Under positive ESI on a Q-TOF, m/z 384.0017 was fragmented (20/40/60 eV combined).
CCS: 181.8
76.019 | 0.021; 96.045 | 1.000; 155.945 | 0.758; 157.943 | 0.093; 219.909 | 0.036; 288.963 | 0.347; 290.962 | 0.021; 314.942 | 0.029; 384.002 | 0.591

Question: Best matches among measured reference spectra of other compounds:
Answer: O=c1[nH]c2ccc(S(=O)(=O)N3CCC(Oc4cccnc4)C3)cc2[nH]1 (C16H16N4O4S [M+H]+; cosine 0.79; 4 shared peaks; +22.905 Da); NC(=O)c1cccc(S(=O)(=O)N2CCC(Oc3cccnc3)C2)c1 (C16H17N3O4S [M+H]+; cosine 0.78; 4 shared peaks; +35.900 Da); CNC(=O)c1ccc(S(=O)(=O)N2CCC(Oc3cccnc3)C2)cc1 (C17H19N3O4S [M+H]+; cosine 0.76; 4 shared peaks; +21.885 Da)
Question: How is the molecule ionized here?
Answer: [M+H]+
Question: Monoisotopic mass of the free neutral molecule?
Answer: 382.9939
Question: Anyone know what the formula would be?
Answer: C14H14BrN3O3S
Question: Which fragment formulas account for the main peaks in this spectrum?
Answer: 288.963 C9H10BrN2O2S+, 155.945 C5H3BrN+, 96.045 C5H6NO+
Question: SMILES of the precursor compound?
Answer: O=S(=O)(c1cncc(Br)c1)N1CCC(Oc2ccncc2)C1
